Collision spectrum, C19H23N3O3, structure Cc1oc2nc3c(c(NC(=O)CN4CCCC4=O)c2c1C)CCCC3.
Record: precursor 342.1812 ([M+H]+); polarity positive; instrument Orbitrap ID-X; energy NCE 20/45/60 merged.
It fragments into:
217.134 [100%]
342.182 [68%]
98.060 [47%]
70.065 [14%]
218.118 [7%]
126.055 [4%]
69.033 [3%]
229.134 [2%]
